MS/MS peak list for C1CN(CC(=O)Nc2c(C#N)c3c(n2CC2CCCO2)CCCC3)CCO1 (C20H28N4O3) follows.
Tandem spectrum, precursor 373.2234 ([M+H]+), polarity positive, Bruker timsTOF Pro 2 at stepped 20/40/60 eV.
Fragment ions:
100.077 741, 244.145 66, 286.156 118, 373.225 999
